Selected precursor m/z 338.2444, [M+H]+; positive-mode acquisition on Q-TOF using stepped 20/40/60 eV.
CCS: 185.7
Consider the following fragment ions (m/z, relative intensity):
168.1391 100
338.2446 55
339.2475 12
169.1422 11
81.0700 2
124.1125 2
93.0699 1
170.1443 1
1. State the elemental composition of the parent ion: C18H32N3O3+
2. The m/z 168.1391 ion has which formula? C10H18NO+
3. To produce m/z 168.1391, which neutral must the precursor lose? C8H14N2O2
4. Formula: C18H31N3O3
5. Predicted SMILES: CC(=O)NC1CCCN(C(=O)CN2CCC3(CCOCC3)CC2)C1
6. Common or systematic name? N-[1-(2-{3-oxa-9-azaspiro[5.5]undecan-9-yl}acetyl)piperidin-3-yl]acetamide
